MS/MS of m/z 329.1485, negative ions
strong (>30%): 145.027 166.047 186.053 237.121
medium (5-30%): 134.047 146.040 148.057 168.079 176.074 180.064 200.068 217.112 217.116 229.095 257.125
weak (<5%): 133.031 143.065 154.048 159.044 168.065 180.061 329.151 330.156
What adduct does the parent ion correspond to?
[M-H]-
Molecular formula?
C16H21F3N2O2
Give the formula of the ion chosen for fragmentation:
C16H20F3N2O2-
Substructures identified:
carboxylic acid; tertiary amine; benzene ring; trifluoromethyl
Putative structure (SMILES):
O=C(O)CCN1CCCN(Cc2ccc(C(F)(F)F)cc2)CC1
MS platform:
Bruker timsTOF Pro 2
Collision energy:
40 eV
CCS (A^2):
176.0
